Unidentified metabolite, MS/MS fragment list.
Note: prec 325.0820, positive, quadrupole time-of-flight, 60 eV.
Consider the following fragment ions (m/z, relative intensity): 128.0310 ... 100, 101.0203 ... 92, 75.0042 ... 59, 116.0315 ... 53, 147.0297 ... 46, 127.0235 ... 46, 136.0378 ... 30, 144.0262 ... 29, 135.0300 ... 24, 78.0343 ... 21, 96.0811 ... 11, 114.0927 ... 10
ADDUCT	[M+H]+
FORMULA	C12H15F3N2O3S
NAME	2,5-dimethyl-4-{[6-(trifluoromethyl)pyridin-3-yl]sulfonyl}morpholine
SMILES	c1cc(S(=O)(=O)N2CC(C)OCC2C)cnc1C(F)(F)F
